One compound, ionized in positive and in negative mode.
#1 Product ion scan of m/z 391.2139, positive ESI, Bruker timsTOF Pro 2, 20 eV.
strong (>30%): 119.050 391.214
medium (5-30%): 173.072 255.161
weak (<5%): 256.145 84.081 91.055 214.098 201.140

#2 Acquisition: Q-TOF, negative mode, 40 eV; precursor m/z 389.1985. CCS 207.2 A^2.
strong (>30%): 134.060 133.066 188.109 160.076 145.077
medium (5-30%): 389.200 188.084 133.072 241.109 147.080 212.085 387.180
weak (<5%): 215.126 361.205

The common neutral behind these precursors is 390.2066 from 391.2139 as [M+H]+; 390.2058 from 389.1985 as [M-H]-.
Q: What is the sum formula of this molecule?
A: C23H26N4O2
Q: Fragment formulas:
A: from the [M+H]+ precursor, 256.145 C15H18N3O+; 255.161 C15H19N4+; 173.072 C10H9N2O+; 119.050 C8H7O+; 84.081 C5H10N+
Q: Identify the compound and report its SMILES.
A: Cc1cccc(C(=O)NC2CCN(C(=O)c3cc(C#N)cc(N(C)C)c3)CC2)c1
